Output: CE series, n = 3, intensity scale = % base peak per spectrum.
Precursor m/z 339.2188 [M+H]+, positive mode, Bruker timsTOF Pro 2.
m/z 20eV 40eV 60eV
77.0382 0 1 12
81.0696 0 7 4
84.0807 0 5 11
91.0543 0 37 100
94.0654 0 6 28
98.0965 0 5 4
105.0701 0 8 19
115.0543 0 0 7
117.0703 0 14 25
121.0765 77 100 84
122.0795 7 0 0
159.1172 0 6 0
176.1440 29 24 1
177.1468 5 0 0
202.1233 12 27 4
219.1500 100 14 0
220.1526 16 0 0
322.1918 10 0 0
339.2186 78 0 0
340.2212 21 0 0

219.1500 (C13H19N2O+) rules the low-energy spectrum, and 91.0543 (C7H7+) rules the high-energy one.
Which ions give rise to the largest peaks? 322.1918 C20H24N3O+, 219.1500 C13H19N2O+, 202.1233 C13H16NO+, 176.1440 C12H18N+, 121.0765 C7H9N2+, 117.0703 C9H9+, 105.0701 C8H9+, 94.0654 C6H8N+. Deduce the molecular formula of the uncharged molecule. C20H26N4O. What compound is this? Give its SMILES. CC1(c2ccccc2)CCCN(C(=O)NC2CCCc3cn[nH]c32)C1.
